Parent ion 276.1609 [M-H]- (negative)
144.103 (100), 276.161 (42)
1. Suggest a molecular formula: C16H23NO3
2. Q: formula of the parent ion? C16H22NO3-
3. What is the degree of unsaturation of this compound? 6
4. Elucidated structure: CCC(CC)(CNC(=O)Cc1ccc(C)cc1)C(=O)O
5. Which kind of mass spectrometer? Bruker timsTOF Pro 2
6. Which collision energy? 20 eV
7. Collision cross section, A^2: 172.5
